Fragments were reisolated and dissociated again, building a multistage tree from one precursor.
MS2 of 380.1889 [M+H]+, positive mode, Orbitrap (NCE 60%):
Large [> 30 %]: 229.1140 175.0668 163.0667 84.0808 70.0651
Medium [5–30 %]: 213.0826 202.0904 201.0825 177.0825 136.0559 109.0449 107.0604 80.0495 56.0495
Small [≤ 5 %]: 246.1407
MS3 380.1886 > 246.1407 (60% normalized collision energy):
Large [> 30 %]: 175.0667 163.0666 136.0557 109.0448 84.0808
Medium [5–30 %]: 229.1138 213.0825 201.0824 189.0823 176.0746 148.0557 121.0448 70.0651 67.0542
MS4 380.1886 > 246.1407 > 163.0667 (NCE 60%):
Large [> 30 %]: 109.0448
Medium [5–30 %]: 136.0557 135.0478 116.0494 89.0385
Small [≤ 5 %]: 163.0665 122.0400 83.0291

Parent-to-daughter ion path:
C21H23FN5O+ -(C7H6N2O)-> C14H17FN3+ -(C5H9N)-> C9H8FN2+
{"formula": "C21H22FN5O", "smiles": "O=C(CCc1cncnc1)N1CCCCC1c1ncc(-c2cccc(F)c2)[nH]1", "name": "1-{2-[4-(3-fluorophenyl)-1H-imidazol-2-yl]piperidin-1-yl}-3-(pyrimidin-5-yl)propan-1-one"}
